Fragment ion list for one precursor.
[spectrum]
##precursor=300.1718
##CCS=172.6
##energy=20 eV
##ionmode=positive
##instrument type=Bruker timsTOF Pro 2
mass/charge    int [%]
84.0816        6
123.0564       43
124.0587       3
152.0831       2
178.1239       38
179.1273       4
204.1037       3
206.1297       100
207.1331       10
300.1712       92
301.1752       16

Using [M+H]+, the arithmetic 300.1718 - 1.0073 gives 299.1645 Da for M.
Candidates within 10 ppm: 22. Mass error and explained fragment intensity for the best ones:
C14H22FN3O3 0.0 ppm, 86%
C17H21N3O2 +3.8 ppm, 86%
C12H22ClN7 +6.7 ppm, 86%
C14H25N3O2S -7.4 ppm, 84%
C10H18FN9O +9.0 ppm, 86%
Equally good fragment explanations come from C17H21N3O2 and C12H22ClN7. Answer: C17H21N3O2, with +3.8 ppm error and RDBE 9.
Observed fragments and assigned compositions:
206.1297 C11H16N3O+, loss of C6H6O
178.1239 C11H16NO+, loss of C6H6N2O
123.0564 C6H7N2O+, loss of C11H15NO
84.0816 C5H10N+, loss of C12H12N2O2
The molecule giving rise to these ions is O=C(c1n[nH]c(C)c1C)N1CCCC1COc1ccccc1 (C17H21N3O2).
